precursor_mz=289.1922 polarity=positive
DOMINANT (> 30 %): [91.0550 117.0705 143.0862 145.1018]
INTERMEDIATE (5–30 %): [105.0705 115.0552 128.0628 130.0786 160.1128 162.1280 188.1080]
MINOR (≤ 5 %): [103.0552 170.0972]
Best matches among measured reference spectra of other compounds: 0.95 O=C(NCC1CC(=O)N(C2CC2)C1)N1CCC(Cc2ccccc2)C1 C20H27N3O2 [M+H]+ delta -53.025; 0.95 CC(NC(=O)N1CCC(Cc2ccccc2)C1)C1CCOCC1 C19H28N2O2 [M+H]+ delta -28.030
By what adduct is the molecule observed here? [M+H]+
Formula: C17H24N2O2
SMILES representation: O=C(NCC1CCCO1)N1CCC(Cc2ccccc2)C1
Which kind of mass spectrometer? Bruker timsTOF Pro 2
Collision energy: 40 eV
CCS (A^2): 172.3
